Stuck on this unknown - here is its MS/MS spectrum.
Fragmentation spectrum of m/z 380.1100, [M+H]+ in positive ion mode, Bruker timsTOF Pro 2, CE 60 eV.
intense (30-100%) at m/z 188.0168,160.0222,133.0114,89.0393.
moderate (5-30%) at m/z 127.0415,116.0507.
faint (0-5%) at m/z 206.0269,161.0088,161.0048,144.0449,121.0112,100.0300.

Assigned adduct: [M+H]+. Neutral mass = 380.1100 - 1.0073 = 379.1027 Da.
Elemental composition C17H21N3O3S2 (+0.8 ppm, RDBE 9), picked from 131 formulas within 10 ppm.
Interpreting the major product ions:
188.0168 C10H6NOS+, loss of C7H16N2O2S
160.0222 C9H6NS+, loss of C8H16N2O3S
Best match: c1cccc(-c2scnc2C(=O)N2CCCC(CNS(C)(=O)=O)C2)c1 [C17H21N3O3S2]
